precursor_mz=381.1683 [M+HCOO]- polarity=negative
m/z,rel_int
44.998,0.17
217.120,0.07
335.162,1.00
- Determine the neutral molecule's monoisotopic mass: 336.1699
- Possible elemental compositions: C18H20N6O (+0.7 ppm), C10H21F5N6O (+1.2 ppm), C15H21FN6O2 (-2.7 ppm), C17H24F4O2 (-3.4 ppm), C16H25N4O2P (-4.2 ppm); 21 CHNOPSFCl formulas within 5 ppm
- Best-fit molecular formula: C18H20N6O
- Which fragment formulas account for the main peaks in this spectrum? 335.162 C18H19N6O-, 217.120 C10H13N6-
- Suggested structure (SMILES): Cc1nc(NCCNC(=O)Cc2ccccc2)cc(-n2cccn2)n1
- Instrument: Orbitrap ID-X
- Collision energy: 15% (normalized)
